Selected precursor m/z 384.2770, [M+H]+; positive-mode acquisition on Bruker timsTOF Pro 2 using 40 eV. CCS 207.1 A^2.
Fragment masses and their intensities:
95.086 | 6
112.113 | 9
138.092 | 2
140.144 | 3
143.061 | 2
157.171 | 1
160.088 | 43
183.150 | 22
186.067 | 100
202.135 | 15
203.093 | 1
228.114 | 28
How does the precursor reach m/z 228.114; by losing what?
C9H20N2
Provide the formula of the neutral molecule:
C22H33N5O
Which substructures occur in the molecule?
tertiary amine; urea; benzene ring; pyrazole
What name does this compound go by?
1-{4-[(dimethylamino)methyl]cyclohexyl}-3-[3-phenyl-1-(propan-2-yl)-1H-pyrazol-5-yl]urea
Predicted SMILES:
CC(C)n1nc(-c2ccccc2)cc1NC(=O)NC1CCC(CN(C)C)CC1
